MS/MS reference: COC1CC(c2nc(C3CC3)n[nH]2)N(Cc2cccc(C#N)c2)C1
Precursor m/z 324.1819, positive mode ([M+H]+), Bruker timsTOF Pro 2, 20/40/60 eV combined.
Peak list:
m=116.050 h=100,
m=324.183 h=94,
m=215.119 h=70,
m=183.093 h=52,
m=110.072 h=13,
m=89.039 h=11,
m=292.156 h=8,
m=189.103 h=4
CCS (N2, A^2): 179.5
